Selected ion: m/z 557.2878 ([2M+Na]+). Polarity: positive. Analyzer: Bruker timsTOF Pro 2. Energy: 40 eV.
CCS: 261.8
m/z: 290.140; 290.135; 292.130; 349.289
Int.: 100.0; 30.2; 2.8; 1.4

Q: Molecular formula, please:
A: C15H17N5
